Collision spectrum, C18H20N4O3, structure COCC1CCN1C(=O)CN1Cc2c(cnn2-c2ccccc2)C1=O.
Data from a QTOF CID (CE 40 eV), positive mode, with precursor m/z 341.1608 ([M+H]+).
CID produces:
S, over 30%:
185.0718 212.0826
M, 5 to 30%:
130.0660 157.0770 183.0559
